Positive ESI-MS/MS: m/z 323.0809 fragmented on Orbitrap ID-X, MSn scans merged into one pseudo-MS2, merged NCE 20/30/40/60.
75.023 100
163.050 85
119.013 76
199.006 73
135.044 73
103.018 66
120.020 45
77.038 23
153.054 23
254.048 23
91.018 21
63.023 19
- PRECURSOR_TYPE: [M+H]+
- Which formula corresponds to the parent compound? C13H14N4O4S
- Diagnostic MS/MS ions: 77.038 = phenyl
- Proposed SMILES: O=C(OC)c1ccc(S(=O)(=O)N2CC(n3ccnn3)C2)cc1
